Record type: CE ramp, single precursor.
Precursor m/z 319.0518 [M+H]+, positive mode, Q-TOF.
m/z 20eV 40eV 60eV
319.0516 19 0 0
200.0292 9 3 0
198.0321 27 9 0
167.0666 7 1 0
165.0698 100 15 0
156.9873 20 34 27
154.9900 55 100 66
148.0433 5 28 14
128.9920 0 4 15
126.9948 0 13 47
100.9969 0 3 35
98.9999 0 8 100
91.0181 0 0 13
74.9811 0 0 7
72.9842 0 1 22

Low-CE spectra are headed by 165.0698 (C5H13N2O2S+); high-CE spectra are headed by 98.9999 (C5H4Cl+).
fragments: 198.0321 C9H9ClNO2+; 165.0698 C5H13N2O2S+; 154.9900 C7H4ClO2+; 148.0433 C5H10NO2S+; 126.9948 C6H4ClO+; 98.9999 C5H4Cl+; 91.0181 C6H3O+
formula: C12H15ClN2O4S
smiles: O=C(NCCN1CCCS1(=O)=O)c1ccc(O)c(Cl)c1
